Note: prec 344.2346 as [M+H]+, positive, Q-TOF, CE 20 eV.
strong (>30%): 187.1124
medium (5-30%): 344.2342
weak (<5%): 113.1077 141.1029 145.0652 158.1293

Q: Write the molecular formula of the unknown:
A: C20H29N3O2
Q: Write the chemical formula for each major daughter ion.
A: 187.1124 C13H15O+, 158.1293 C7H16N3O+, 113.1077 C6H13N2+
Q: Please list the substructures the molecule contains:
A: amide, tertiary amine, benzene ring, piperazine, furan
Q: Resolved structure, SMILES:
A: Cc1c(C(NC(=O)CN2CCN(C)CC2)C(C)C)oc2ccccc12
